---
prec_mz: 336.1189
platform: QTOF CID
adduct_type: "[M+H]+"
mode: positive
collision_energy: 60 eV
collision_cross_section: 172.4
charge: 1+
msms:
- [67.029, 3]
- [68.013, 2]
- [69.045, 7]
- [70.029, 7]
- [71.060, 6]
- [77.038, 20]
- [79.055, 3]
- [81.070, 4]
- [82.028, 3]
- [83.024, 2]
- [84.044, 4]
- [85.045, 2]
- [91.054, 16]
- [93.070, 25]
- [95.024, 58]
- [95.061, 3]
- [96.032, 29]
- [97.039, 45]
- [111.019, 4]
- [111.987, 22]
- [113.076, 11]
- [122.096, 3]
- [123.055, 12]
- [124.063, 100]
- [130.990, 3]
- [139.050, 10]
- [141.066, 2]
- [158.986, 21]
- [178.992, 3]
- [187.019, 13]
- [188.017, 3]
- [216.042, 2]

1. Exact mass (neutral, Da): 335.1115
2. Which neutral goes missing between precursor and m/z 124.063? C7H12F2NO2S
3. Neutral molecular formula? C13H19F2N3O3S
4. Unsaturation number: 5
5. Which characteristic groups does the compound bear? sulfonamide, pyrazole
6. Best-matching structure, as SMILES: O=S(=O)(NCC1CCCCC1(F)F)c1cnn2c1OCCC2
7. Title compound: N-[(2,2-difluorocyclohexyl)methyl]-5H,6H,7H-pyrazolo[3,2-b][1,3]oxazine-3-sulfonamide
